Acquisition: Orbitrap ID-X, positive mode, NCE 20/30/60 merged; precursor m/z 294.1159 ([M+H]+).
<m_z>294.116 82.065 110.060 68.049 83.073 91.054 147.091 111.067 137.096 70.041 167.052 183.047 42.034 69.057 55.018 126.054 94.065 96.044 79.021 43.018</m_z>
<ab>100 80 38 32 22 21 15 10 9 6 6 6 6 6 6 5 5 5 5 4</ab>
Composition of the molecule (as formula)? C15H19NO3S
Inferred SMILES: Cc1noc(C)c1CS(=O)(=O)c1ccc(C(C)C)cc1
